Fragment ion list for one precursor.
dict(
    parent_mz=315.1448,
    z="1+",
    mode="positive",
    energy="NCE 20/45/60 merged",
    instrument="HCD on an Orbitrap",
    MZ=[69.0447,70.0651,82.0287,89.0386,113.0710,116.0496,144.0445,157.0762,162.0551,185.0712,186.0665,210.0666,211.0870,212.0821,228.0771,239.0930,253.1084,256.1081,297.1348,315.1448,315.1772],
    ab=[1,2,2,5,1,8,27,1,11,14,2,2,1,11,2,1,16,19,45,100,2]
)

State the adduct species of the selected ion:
[M+H]+
What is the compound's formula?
C16H18N4O3
functional_groups:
carboxylic acid, aniline nitrogen, benzene ring, morpholine, pyrimidine
Best-matching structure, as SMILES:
Cc1cc(Nc2ccccc2C(=O)O)nc(N2CCOCC2)n1
